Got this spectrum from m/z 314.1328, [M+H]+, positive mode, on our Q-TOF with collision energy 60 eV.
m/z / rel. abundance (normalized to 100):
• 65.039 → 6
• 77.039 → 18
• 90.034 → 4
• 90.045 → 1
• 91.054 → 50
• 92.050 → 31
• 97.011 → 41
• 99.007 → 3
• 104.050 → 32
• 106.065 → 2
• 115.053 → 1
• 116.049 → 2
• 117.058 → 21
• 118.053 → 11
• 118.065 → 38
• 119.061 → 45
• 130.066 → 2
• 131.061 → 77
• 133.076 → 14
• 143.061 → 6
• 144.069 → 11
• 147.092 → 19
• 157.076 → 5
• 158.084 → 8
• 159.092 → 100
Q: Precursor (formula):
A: C17H20N3OS+
Q: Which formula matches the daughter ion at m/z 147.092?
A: C9H11N2+
Q: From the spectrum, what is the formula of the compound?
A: C17H19N3OS
Q: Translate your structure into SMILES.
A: CCn1c(CN(C)C(=O)Cc2cccs2)nc2ccccc21
